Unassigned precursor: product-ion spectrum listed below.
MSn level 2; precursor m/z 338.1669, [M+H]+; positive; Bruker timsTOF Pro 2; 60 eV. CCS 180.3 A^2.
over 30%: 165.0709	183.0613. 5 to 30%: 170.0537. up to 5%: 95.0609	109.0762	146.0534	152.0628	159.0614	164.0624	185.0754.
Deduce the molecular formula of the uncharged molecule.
C20H20FN3O
Predicted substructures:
amide; benzene ring; pyrazole; aryl fluoride
Compound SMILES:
O=C(CCc1cnn(C)c1)NC(c1ccccc1)c1cccc(F)c1
So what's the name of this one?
N-[(3-fluorophenyl)(phenyl)methyl]-3-(1-methyl-1H-pyrazol-4-yl)propanamide
